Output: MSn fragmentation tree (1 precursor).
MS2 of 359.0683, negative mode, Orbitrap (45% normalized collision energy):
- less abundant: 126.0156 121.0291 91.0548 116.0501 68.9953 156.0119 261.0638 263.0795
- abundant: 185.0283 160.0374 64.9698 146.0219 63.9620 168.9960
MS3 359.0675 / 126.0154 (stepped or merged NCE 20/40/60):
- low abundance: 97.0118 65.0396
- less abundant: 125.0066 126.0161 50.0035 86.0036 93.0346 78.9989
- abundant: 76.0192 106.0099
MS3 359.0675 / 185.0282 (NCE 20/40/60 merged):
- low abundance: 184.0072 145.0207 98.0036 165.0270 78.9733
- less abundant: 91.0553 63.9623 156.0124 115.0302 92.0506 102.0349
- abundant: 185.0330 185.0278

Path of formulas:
C15H14F3N2O3S-, minus C9H12FNO3S gives C6H2F2N-
C15H14F3N2O3S-, minus C7H5F3N2 gives C8H9O3S-
adduct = [M-H]-
formula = C15H15F3N2O3S
smiles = c1(S(=O)(=O)NCc2cccc(C(F)(F)F)n2)ccccc1COC
